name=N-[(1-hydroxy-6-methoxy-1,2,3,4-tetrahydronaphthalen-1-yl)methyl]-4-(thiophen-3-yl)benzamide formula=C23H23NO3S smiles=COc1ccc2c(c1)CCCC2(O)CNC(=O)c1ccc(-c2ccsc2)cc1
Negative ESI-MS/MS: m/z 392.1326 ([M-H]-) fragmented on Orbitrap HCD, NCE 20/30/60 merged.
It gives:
  m/z (Th)        int        Ion
--------------------------------
  159.0260        100    C10H7S-
  175.0749         13  C11H11O2-
  186.0369          5   C11H8NS-
  187.0206          5
  214.0313          5
  216.0471         65
  392.1299         41 C23H22NO3S-
